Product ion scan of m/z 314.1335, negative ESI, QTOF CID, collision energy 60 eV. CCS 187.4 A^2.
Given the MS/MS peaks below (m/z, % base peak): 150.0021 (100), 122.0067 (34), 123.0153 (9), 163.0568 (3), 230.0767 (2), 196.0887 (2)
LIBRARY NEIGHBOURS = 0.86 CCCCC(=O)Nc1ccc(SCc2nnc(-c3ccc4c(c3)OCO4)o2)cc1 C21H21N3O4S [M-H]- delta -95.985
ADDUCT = [M-H]-
FORMULA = C17H21N3OS
PRECURSOR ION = C17H20N3OS-
GROUPS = amide, benzene ring, pyrimidine
SMILES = CCC(C)C(=O)Nc1ccc(Sc2nc(C)cc(C)n2)cc1
